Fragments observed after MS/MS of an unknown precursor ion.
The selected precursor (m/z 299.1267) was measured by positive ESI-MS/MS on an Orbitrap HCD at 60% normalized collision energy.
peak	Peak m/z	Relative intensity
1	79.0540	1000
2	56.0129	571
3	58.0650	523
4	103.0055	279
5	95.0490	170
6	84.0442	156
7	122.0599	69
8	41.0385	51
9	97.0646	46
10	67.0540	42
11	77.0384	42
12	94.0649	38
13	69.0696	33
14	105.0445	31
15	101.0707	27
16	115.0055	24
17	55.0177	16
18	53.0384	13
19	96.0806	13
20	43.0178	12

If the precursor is [M+H]+, then M = 299.1267 - 1.0073 = 298.1194 Da.
Of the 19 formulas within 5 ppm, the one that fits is C13H19ClN4O2 (-0.8 ppm, RDBE 6).
What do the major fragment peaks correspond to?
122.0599 C7H8NO+, loss of C6H12ClN3O
103.0055 C3H4ClN2+, loss of C10H16N2O2
95.0490 C6H7O+, loss of C7H13ClN4O
84.0442 C4H6NO+, loss of C9H14ClN3O
79.0540 C6H7+, loss of C7H13ClN4O2
58.0650 C3H8N+, loss of C10H12ClN3O2
56.0129 C2H2NO+, loss of C11H18ClN3O
Here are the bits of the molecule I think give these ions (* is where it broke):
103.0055 *n1cc(Cl)cn1
95.0490 *CC1CC(*)C(O)C1
84.0442 *C(=O)N1CCC1
58.0650 *N1CCC1
Match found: C13H19ClN4O2 / O=C(NC1CC(Cn2cc(Cl)cn2)CC1O)N1CCC1
